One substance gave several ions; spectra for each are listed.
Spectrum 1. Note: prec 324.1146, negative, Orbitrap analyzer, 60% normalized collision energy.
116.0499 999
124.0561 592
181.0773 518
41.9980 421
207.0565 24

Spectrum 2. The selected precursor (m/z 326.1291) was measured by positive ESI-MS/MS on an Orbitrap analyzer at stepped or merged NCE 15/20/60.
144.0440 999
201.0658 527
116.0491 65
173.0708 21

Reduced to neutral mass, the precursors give 325.1219 from 324.1146 as [M-H]-; 325.1218 from 326.1291 as [M+H]+.
Elemental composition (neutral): C18H16FN3O2. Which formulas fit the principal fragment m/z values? from the [M-H]- precursor, 116.0499 C8H6N-, 41.9980 CNO-. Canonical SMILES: Cc1ccc(NC(=O)CNC(=O)c2c[nH]c3ccccc23)cc1F.
